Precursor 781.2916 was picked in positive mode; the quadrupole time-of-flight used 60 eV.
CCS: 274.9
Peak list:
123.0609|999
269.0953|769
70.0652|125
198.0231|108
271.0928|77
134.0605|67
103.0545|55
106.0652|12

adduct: [2M+H]+
neutral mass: 390.1413
formula: C20H23FN2O3S
rdbe: 10
smiles: Cc1ccc(S(=O)(=O)N2CCCC2)cc1C(=O)NC(C)c1ccc(F)cc1
name: N-[1-(4-fluorophenyl)ethyl]-2-methyl-5-(pyrrolidine-1-sulfonyl)benzamide
